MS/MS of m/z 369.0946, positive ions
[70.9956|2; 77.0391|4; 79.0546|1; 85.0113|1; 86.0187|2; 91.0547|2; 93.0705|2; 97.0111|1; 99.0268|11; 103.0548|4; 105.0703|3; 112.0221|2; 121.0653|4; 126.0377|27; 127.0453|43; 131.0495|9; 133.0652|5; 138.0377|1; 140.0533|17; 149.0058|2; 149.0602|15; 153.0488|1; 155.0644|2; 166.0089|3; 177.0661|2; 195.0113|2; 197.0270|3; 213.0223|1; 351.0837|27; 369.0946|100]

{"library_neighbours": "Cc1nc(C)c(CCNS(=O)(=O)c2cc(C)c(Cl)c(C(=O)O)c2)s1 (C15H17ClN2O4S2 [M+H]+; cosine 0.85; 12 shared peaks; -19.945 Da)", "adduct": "[M+H]+", "formula": "C16H20N2O4S2", "diagnostic_ions": "77.0391 = phenyl", "smiles": "Cc1nc(C)c(CCNS(=O)(=O)c2cc(C(=O)O)c(C)cc2C)s1", "instrument": "Bruker timsTOF Pro 2", "collision_energy": "20/40/60 eV combined", "ccs": "174.3"}
